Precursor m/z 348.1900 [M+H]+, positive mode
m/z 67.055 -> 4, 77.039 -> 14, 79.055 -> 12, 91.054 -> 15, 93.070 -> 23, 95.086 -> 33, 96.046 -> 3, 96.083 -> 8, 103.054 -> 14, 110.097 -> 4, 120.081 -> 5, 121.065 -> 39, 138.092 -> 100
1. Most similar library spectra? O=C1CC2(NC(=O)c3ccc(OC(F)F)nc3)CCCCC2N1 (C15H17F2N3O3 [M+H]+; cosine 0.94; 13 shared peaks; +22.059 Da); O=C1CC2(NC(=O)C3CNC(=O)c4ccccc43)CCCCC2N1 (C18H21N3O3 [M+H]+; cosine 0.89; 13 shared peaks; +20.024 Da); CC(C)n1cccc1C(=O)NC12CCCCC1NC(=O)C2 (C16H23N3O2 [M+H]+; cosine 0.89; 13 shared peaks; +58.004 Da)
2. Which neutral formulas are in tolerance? C17H28F2NO2P (+0.4 ppm), C16H24F3N3O2 (+1.9 ppm), C9H21F4N9O (+6.3 ppm), C15H26FN3O5 (-8.4 ppm), C21H24F3N (-9.7 ppm); 37 CHNOPSFCl formulas within 10 ppm
3. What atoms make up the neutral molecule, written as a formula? C16H24F3N3O2
4. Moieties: lactam; urea; trifluoromethyl
5. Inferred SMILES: C1(C(NC(=O)NC23CCCCC2NC(=O)C3)C(F)(F)F)CCCC1
6. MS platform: Bruker timsTOF Pro 2
7. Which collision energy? 60 eV
8. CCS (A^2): 184.5
